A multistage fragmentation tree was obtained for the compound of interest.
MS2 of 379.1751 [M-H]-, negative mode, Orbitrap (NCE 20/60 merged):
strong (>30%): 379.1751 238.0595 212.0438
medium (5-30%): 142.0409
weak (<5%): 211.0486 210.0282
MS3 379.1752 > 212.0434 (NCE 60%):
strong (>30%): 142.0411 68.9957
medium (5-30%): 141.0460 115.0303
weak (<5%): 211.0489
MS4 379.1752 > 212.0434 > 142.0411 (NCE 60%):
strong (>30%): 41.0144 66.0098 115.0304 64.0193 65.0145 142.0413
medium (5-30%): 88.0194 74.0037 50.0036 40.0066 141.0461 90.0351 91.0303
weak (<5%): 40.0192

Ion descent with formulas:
C19H22F3N4O- -(C10H17NO)-> C9H5F3N3- -(CHF3)-> C8H4N3-
Deduce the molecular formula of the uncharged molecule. C19H23F3N4O. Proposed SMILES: FC(F)(F)c1nc(NC2CCN(CC3CCCO3)CC2)c2ccccc2n1.
